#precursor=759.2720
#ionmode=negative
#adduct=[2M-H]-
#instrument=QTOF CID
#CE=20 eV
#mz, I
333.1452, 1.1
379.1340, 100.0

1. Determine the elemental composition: C18H24N2O5S
